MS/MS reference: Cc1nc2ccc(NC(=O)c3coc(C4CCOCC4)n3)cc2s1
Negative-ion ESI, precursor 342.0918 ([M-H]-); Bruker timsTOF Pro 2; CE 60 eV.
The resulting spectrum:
strong (>30%): 152.071 [C8H10NO2-] 163.034 [C8H7N2S-]
medium (5-30%): 109.004 [C4HN2O2-] 117.046 [C7H5N2-] 125.060 136.021 [C7H6NS-] 148.023 [C8H6NS-] 166.075 [C8H10N2O2-] 187.033 188.029 229.032 245.075
